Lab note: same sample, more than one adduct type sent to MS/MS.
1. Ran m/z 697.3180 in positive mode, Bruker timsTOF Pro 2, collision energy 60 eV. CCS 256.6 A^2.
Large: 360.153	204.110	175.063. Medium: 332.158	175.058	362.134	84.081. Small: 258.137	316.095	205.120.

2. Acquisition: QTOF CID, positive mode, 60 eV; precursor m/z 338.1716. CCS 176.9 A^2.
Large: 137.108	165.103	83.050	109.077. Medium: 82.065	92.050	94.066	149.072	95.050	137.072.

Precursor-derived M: 337.1644 from 697.3180 as [2M+Na]+; 337.1643 from 338.1716 as [M+H]+.
- Write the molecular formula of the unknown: C16H23N3O5
- Which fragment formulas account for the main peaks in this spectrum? from the [M+H]+ precursor, 165.103 C9H13N2O+, 137.108 C8H13N2+, 109.077 C6H9N2+, 83.050 C5H7O+, 82.065 C5H8N+
- Which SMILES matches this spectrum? CCc1n[nH]c(=O)c(CNC(=O)C2CC(C)C(C(=O)O)O2)c1CC
